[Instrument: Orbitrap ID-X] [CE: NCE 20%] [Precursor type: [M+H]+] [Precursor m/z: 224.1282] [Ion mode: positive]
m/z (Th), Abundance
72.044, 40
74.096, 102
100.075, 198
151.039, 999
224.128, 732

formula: C12H17NO3
fragments: 151.039 C8H7O3+, 100.075 C5H10NO+, 74.096 C4H12N+
neutral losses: C4H11N (diethylamine) to 151.039
rdbe: 5
groups: amide; phenol; methoxy; benzene ring
smiles: CCN(CC)C(=O)c1ccc(O)c(OC)c1
name: Ethamivan
